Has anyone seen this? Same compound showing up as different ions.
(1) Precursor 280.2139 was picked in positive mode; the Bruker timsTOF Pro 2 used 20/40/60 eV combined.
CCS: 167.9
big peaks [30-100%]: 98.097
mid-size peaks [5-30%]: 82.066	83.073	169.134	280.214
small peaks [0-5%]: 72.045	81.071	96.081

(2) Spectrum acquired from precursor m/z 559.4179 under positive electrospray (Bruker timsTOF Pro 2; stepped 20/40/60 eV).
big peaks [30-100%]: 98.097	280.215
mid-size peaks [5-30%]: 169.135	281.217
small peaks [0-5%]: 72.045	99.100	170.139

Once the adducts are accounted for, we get 279.2066 from 280.2139 as [M+H]+; 279.2053 from 559.4179 as [2M+H]+.
Question: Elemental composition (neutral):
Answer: C14H25N5O
Question: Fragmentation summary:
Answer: from the [M+H]+ precursor, 169.134 C9H17N2O+, 98.097 C6H12N+, 96.081 C6H10N+, 83.073 C5H9N+, 82.066 C5H8N+
Question: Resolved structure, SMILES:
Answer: C(=O)(NCCn1cnnc1C(C)C)C1NCCC1(C)C
